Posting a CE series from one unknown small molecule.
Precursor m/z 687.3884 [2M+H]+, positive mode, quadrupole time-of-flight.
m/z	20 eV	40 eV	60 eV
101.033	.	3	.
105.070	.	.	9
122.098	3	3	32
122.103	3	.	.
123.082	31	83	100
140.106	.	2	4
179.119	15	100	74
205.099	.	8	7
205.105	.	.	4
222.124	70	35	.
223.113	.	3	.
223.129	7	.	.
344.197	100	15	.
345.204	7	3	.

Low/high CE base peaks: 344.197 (C19H26N3O3+) / 123.082 (C8H11O+).
{"fragments": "344.197 C19H26N3O3+, 222.124 C11H16N3O2+, 179.119 C10H15N2O+, 123.082 C8H11O+, 122.098 C8H12N+", "formula": "C19H25N3O3", "smiles": "Cc1cc(C(C)NC(=O)NCC(=O)NCCc2ccccc2)c(C)o1", "name": "2-({[1-(2,5-dimethylfuran-3-yl)ethyl]carbamoyl}amino)-N-(2-phenylethyl)acetamide"}
